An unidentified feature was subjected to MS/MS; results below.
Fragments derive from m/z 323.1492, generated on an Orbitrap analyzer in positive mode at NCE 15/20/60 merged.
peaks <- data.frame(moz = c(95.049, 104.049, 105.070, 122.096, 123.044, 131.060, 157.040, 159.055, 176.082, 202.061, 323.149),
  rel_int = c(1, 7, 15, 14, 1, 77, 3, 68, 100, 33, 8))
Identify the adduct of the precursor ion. [M+H]+
What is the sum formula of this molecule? C18H18N4O2
2D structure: O=C(NCCc1ccccc1)NCc1nccnc1-c1ccoc1
Title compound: 3-{[3-(furan-3-yl)pyrazin-2-yl]methyl}-1-(2-phenylethyl)urea
